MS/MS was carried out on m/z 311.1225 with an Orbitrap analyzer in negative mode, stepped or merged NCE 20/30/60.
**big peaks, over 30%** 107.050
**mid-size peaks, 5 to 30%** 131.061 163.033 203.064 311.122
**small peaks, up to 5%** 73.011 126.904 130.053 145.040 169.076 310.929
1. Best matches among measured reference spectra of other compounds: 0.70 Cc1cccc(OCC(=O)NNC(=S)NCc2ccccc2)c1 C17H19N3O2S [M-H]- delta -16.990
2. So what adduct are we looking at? [M-H]-
3. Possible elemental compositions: C18H20N2OS (+0.5 ppm), C13H23F2O4P (-1.4 ppm), C13H20F4N2S (+4.6 ppm), C15H18F6 (-4.8 ppm); 18 CHNOPSFCl formulas within 5 ppm
4. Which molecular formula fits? C18H20N2OS
5. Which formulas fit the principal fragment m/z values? 203.064 C11H11N2S-, 131.061 C8H7N2-, 107.050 C7H7O-
6. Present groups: thioether; benzene ring; imidazole
7. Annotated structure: Cc1cccc(OCCCSCc2nc3ccccc3[nH]2)c1
